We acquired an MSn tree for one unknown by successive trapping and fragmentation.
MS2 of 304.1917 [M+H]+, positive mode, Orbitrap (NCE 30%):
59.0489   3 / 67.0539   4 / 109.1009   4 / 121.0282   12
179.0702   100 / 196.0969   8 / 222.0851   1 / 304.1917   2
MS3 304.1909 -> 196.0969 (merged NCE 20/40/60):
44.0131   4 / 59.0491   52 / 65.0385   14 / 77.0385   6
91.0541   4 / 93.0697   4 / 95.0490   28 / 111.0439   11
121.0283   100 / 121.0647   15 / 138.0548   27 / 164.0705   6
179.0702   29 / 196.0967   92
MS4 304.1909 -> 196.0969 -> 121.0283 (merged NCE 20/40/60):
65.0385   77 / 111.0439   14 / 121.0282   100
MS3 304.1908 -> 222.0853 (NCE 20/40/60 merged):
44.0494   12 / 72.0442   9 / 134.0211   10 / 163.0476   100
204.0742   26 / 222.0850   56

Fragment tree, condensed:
C18H26NO3+ -(C8H12)-> C10H14NO3+ -(C3H9NO)-> C7H5O2+
What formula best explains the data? C18H25NO3. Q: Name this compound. N-[2-(1-cyclohexen-1-yl)ethyl]-4-(2-methoxyethoxy)benzamide. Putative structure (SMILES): C(COC)Oc1ccc(C(=O)NCCC2=CCCCC2)cc1.
